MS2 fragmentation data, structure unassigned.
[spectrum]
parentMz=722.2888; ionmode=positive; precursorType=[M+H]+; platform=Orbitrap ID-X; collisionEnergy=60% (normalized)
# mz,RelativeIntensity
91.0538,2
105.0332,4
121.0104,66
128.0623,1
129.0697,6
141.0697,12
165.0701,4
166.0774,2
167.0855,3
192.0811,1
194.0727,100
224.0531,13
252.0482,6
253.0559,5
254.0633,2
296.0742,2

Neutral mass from [M+H]+: 722.2888 - 1.0073 = 721.2815 Da.
formula_candidates=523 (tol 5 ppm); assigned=C41H43N3O7S; error=-0.9 ppm; rdbe=22
Taking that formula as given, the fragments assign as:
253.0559 C15H11NOS+, loss of C26H33N2O6
252.0482 C15H10NOS+, loss of C26H34N2O6
224.0531 C14H10NS+, loss of C27H34N2O7
194.0727 C14H10O+, loss of C27H34N3O6S
141.0697 C11H9+, loss of C30H35N3O7S
129.0697 C10H9+, loss of C31H35N3O7S
105.0332 C7H5O+, loss of C34H39N3O6S
Cleaved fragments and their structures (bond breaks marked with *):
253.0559 *Sc1nc(-c2ccccc2)c(-c2ccccc2)o1
252.0482 *Sc1nc(-c2ccccc2)c(-c2ccccc2)o1
105.0332 *c1ccc(CO)cc1
Hit: Tubacin, C41H43N3O7S, c1cc(CO)ccc1C1CC(CSc2nc(-c3ccccc3)c(-c3ccccc3)o2)OC(c2ccc(NC(=O)CCCCCCC(=O)NO)cc2)O1
What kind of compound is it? Azoles / Oxazoles
